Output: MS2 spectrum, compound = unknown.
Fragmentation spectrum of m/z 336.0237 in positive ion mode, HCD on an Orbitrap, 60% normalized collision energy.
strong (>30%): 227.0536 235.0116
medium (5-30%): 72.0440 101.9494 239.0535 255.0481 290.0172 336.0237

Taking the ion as [M+H]+, the neutral mass is 336.0237 - 1.0073 = 335.0164 Da.
formula_candidates=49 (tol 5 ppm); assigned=C16H8ClF2NO3; error=+1.0 ppm; rdbe=12
Can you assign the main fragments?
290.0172 C15H7ClF2NO+, loss of formic acid (or H2O + CO) (CH2O2)
255.0481 C15H7F2NO+, loss of CH2ClO2
227.0536 C14H7F2N+, loss of C2H2ClO3
Matched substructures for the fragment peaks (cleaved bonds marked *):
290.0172 *c1cn(-c2ccc(F)cc2)c2cc(Cl)c(F)cc2c1=O
255.0481 *c1cc2c(cc1F)c(=O)c(*)cn2-c1ccc(F)cc1
All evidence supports C16H8ClF2NO3 with the connectivity O=C(O)c1cn(-c2ccc(F)cc2)c2cc(Cl)c(F)cc2c1=O.
